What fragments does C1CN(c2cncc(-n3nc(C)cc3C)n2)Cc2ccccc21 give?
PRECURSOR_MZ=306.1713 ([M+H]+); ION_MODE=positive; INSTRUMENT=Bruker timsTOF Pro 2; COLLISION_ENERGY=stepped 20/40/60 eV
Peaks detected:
major (30-100%): 306.1723 [C18H20N5+] | moderate (5-30%): 81.0460 [C4H5N2+] 115.0547 [C9H7+] 121.0765 129.0698 132.0814 [C9H10N+] 175.0984 [C9H11N4+] 202.1095 [C10H12N5+] | minor (0-5%): 80.0504 [C5H6N+] 105.0703 [C8H9+] 128.0609 130.0666 [C9H8N+] 148.0872 156.0813 210.1031 [C13H12N3+]
CCS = 177.1
